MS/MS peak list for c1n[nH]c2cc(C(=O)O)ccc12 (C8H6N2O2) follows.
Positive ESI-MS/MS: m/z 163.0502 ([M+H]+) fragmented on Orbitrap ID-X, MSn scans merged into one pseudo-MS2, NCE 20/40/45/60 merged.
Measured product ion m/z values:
53.038  2, 63.023  6, 64.018  4, 65.038  41, 80.049  5, 90.034  13, 92.049  37, 108.044  4, 117.045  12 <C7H5N2+>, 118.052  3 <C7H6N2+>, 119.060  48 <C7H7N2+>, 135.055  3 <C7H7N2O+>, 145.039  12 <C8H5N2O+>, 163.050  100 <C8H7N2O2+>
